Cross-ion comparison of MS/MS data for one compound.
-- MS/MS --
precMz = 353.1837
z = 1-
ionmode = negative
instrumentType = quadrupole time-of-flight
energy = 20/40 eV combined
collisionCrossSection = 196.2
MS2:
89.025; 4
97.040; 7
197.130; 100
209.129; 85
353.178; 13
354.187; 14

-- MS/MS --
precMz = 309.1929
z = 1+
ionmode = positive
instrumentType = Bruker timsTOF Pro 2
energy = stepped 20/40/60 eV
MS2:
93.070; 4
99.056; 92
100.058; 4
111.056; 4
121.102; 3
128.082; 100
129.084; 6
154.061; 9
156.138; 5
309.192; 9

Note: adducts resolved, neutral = 308.1855 from 353.1837 as [M+HCOO]-, 308.1856 from 309.1929 as [M+H]+.
- Which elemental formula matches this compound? C15H24N4O3
- Assign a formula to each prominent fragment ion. from the [M+HCOO]- precursor, 209.129 C11H17N2O2-; 197.130 C10H17N2O2-; 97.040 C4H5N2O-
- Structure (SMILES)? Cc1noc(CCNC(=O)NC2CC3(COC(C)(C)C3)C2)n1
